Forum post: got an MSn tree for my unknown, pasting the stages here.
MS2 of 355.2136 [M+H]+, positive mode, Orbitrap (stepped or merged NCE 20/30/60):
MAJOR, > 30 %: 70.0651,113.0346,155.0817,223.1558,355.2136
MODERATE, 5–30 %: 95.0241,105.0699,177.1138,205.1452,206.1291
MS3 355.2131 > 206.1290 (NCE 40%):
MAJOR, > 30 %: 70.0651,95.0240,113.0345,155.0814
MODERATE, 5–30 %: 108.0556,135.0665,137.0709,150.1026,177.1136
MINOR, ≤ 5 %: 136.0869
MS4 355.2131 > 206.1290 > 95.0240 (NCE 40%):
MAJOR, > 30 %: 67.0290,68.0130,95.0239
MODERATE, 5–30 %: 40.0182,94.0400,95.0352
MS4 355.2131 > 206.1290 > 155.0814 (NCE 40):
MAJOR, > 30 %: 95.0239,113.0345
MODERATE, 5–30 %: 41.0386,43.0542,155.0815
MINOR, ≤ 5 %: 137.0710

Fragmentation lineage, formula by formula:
C20H27N4O2+ -(C9H11NO)-> C11H16N3O+ -(C7H13N)-> C4H3N2O+
{"formula": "C20H26N4O2", "smiles": "CC(C)n1cnc(C(=O)NC2CCN(C(=O)CCc3ccccc3)C2)c1"}
